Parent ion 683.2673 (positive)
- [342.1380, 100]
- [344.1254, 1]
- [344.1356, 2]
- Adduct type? [2M+H]+
- What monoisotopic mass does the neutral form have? 341.1297
- Molecular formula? C16H23NO5S
- What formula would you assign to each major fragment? 342.1380 C16H24NO5S+
- Instrument: Bruker timsTOF Pro 2
- CE: 20 eV
- Collision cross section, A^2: 258.3
